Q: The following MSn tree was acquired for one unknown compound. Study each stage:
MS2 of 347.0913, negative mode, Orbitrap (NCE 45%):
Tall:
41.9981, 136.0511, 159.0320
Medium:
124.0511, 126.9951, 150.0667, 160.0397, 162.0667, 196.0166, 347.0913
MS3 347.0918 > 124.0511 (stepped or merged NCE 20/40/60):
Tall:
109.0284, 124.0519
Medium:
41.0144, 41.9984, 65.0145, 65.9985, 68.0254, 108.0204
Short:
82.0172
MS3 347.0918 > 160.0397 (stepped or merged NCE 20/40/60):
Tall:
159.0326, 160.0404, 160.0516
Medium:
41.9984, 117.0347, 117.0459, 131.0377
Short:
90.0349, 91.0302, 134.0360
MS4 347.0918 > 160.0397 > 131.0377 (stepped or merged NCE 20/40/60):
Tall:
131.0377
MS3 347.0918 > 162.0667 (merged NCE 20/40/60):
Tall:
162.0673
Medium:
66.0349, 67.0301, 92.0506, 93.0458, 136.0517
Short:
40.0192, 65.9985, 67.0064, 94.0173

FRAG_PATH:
C16H16ClN4O3- -(C11H10ClNO2)-> C5H6N3O-
C16H16ClN4O3- -(C7H10ClN3O)-> C9H6NO2- -(CHO)-> C8H5NO-
C16H16ClN4O3- -(C8H8ClNO2)-> C8H8N3O-
Adduct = [M-H]-
Formula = C16H17ClN4O3
Smiles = COc1cc(N2CCN(C(=O)c3cc(O)ccc3Cl)CC2)ncn1
